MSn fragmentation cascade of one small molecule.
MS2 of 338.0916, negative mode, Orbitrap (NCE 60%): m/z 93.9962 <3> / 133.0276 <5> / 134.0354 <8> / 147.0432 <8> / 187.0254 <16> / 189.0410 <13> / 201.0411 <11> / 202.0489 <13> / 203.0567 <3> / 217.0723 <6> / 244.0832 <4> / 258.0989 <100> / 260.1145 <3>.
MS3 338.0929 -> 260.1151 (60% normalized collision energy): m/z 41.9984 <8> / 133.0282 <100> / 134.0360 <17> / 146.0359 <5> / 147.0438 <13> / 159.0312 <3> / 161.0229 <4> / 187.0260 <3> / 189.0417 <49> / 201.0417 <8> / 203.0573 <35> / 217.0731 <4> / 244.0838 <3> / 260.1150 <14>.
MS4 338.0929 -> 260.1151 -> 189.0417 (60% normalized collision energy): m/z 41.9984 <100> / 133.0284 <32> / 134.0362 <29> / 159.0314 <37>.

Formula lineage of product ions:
C13H16N5O4S- -(CH2O2S)-> C12H14N5O2- -(C4H9N)-> C8H5N4O2-
Adduct	[M-H]-
Formula	C13H17N5O4S
Smiles	CC1CN(C(=O)c2cnc3[nH]c(=O)[nH]c3c2)CCN1S(C)(=O)=O
